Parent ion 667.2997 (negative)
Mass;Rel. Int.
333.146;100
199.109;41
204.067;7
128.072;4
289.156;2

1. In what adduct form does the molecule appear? [2M-H]-
2. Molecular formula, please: C17H22N2O5
3. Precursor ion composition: C34H43N4O10-
4. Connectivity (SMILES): CN(CC(=O)N1CCCC(C(=O)O)C1)C(=O)Cc1ccc(O)cc1
5. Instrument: Bruker timsTOF Pro 2
6. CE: 40 eV
7. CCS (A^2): 249.6
